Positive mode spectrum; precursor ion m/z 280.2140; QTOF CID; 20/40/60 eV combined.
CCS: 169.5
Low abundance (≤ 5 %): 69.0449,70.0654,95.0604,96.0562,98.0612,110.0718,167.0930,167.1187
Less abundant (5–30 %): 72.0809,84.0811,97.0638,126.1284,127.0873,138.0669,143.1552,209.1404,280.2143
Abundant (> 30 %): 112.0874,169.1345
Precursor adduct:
[M+H]+
What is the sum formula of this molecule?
C14H25N5O
Proposed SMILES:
CCC(CNC(=O)Nc1cc(C)nn1C)N1CCCC1
